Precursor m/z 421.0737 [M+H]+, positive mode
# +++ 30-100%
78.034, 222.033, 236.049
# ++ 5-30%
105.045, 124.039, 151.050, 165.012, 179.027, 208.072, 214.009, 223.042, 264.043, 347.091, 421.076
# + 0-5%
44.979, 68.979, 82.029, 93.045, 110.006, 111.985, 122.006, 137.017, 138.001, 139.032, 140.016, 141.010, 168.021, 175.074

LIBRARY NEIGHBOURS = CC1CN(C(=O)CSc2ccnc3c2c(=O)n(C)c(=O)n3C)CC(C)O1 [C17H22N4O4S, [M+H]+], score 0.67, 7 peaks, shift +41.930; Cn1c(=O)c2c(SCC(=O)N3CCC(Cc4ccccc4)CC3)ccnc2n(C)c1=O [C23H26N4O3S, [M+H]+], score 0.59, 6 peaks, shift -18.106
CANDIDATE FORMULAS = C13H20ClF3N4O2S2 (-1.0 ppm), C18H17ClN4O4S (+1.2 ppm), C11H14ClF5N8S (-1.6 ppm), C10H21ClN6O6S2 (+2.8 ppm), C10H22Cl2N8O2S2 (-4.8 ppm); 152 CHNOPSFCl formulas within 5 ppm
FORMULA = C18H17ClN4O4S
PRECURSOR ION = C18H18ClN4O4S+
FRAGMENTS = 264.043 C11H10N3O3S+; 236.049 C10H10N3O2S+; 222.033 C9H8N3O2S+; 214.009 C9H9ClNOS+; 168.021 C8H7ClNO+
SMILES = Cn1c(=O)n(C)c(=O)c2c(SCC(=O)Nc3cc(Cl)ccc3OC)ccnc21
INSTRUMENT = Orbitrap ID-X, MSn scans merged into one pseudo-MS2
COLLISION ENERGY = merged NCE 20/30/40/60
